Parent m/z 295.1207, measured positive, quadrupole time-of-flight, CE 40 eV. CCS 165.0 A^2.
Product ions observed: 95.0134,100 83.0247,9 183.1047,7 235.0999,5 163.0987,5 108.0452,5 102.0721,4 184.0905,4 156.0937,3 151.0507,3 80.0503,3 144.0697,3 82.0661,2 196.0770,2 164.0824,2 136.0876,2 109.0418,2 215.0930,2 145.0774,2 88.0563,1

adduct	[M+H]+
formula	C13H15FN4O3
rdbe	8
smiles	c1occc1C(=O)NCC1CC(F)CN1c1nnc(C)o1
